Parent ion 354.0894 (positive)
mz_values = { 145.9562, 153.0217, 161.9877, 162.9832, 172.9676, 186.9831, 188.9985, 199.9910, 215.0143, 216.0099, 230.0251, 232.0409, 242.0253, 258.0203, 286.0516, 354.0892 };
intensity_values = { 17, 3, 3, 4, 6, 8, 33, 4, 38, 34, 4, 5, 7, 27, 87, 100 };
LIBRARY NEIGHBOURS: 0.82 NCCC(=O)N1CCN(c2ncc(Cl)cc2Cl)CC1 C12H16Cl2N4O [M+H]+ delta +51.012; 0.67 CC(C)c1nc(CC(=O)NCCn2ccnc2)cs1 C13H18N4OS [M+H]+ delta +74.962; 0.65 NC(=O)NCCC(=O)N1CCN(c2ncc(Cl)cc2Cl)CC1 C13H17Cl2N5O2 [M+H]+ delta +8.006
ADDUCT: [M+H]+
FORMULA: C15H17Cl2N5O
PRECURSOR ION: C15H18Cl2N5O+
NAME: 1-[4-(3,5-dichloropyridin-2-yl)piperazin-1-yl]-3-(1H-imidazol-1-yl)propan-1-one
SMILES: O=C(CCn1ccnc1)N1CCN(c2ncc(Cl)cc2Cl)CC1
INSTRUMENT: Bruker timsTOF Pro 2
COLLISION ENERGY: 20/40/60 eV combined
CCS: 185.3
